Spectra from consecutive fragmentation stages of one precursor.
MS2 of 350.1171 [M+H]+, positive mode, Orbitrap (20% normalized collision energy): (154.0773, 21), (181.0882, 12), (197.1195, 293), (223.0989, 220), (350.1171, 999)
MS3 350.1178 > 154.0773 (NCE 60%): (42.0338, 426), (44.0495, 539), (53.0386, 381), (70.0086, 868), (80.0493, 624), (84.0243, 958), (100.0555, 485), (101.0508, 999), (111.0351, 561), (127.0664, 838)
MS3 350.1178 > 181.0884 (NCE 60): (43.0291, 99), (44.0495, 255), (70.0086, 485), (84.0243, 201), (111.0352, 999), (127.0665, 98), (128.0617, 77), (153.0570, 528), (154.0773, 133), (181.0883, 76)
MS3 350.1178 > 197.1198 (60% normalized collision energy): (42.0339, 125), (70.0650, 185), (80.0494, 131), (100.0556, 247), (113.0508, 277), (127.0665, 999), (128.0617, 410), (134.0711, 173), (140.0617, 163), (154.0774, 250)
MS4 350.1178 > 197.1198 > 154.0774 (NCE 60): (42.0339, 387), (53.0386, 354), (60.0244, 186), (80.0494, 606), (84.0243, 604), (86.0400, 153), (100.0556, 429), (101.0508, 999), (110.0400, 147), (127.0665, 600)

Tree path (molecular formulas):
C16H18ClFN5O+ -(C9H9ClN2O)-> C7H9FN3+
C16H18ClFN5O+ -(C8H8ClNO)-> C8H10FN4+
C16H18ClFN5O+ -(C7H4ClNO)-> C9H14FN4+ -(C2H5N)-> C7H9FN3+
{"formula": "C16H17ClFN5O", "smiles": "Cc1ncnc(N2CCN(C(=O)Nc3ccccc3Cl)CC2)c1F"}
